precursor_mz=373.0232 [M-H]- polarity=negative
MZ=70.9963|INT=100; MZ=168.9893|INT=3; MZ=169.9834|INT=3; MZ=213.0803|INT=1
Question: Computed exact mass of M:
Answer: 374.0303
Question: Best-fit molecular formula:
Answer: C15H13ClF2N2O3S
Question: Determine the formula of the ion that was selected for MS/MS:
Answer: C15H12ClF2N2O3S-
Question: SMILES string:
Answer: Cc1nc(-c2ccc(Cl)cc2)sc1C(=O)NC(CC(F)F)C(=O)O
Question: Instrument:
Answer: Bruker timsTOF Pro 2
Question: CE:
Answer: 60 eV
Question: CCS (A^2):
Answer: 187.0
